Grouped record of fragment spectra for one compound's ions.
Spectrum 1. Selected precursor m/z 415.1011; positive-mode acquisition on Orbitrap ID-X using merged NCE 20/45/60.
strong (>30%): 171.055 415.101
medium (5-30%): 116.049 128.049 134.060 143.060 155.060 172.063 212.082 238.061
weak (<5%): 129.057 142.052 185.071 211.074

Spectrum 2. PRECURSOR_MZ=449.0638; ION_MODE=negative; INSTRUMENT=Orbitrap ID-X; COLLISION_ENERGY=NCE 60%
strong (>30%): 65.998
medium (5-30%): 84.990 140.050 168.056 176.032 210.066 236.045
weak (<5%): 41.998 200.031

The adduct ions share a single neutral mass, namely 414.0938 from 415.1011 as [M+H]+; 414.0944 from 449.0638 as [M+Cl]-.
formula	C20H13F3N4O3
fragments	from the [M+H]+ precursor, 238.061 C13H8N3O2+, 212.082 C12H10N3O+, 134.060 C8H8NO+, 128.049 C9H6N+, 116.049 C8H6N+
smiles	C(C(=O)Nc1ccc(OC(F)(F)F)cc1)c1nnc(-c2ccc3ncccc3c2)o1
